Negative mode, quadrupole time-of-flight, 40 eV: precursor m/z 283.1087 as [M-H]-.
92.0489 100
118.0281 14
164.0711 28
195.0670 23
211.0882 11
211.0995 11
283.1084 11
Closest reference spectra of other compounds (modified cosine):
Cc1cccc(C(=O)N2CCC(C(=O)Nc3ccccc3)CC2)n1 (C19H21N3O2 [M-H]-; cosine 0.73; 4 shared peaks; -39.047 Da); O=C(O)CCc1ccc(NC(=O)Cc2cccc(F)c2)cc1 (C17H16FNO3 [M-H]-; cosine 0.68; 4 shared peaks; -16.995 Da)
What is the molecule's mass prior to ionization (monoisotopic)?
284.1161
What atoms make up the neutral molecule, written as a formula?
C16H16N2O3
Main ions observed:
211.0882 C13H11N2O-; 195.0670 C13H9NO-; 164.0711 C9H10NO2-; 118.0281 C7H4NO-; 92.0489 C6H6N-
Resolved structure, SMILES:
COCC(=O)Nc1ccc(C(=O)Nc2ccccc2)cc1
